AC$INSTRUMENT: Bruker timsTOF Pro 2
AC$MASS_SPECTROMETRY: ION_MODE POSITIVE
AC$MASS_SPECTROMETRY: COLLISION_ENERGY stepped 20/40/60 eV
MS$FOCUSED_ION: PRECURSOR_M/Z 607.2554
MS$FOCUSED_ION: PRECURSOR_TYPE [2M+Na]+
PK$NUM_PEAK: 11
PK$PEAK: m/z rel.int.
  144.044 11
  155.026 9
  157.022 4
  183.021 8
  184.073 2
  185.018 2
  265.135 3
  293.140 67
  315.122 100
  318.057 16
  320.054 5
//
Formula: C17H16N4O
What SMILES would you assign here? c1cc(C)cc(NC(=O)c2cccc(-n3ccnn3)c2)c1C
